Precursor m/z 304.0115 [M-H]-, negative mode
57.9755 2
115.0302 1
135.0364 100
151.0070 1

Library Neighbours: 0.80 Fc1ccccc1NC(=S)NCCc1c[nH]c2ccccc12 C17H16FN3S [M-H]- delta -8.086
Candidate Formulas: C7H17ClN3O2PS2 (-0.2 ppm), C7H8F4N3O4P (-0.3 ppm), C14H9ClFN3S (-0.6 ppm), C11H12FNO4S2 (-1.3 ppm), C9H18Cl2NO2PS (+4.9 ppm); 27 CHNOPSFCl formulas within 5 ppm
Formula: C14H9ClFN3S
Precursor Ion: C14H8ClFN3S-
Rdbe: 11
Smiles: Fc1ccc(Nc2nnc(-c3ccc(Cl)cc3)s2)cc1
Name: 5-(4-chlorophenyl)-N-(4-fluorophenyl)-1,3,4-thiadiazol-2-amine
Instrument: Orbitrap ID-X
Collision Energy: 60% (normalized)
